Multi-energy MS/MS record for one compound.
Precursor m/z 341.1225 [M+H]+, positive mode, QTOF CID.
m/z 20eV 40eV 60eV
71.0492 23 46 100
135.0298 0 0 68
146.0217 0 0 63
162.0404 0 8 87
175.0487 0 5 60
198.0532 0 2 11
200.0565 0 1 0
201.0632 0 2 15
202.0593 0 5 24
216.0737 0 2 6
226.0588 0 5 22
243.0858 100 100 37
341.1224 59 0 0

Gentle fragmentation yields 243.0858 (C10H10F3N4+) as the main ion, while stronger fragmentation makes 71.0492 (C4H7O+) the main ion.
Formula: C15H15F3N4O2
Smiles: Cc1cc(NC(=O)C2CCCO2)n(-c2ccc(C(F)(F)F)cn2)n1
